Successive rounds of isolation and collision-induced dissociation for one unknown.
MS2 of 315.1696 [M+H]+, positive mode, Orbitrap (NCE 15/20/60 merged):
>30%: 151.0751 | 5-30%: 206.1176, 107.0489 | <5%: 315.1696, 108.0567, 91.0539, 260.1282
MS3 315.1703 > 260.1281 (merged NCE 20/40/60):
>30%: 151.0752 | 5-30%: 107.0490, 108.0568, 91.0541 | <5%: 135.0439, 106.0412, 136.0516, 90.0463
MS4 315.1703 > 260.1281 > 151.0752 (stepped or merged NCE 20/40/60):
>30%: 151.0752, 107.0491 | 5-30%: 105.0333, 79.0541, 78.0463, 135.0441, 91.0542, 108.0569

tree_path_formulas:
C18H23N2O3+ -(C3H5N)-> C15H18NO3+ -(C6H7NO)-> C9H11O2+
Q: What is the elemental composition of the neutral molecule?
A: C18H22N2O3
Q: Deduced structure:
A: COc1cccc(CN2CC(Oc3ccnc(C)c3)C2)c1OC
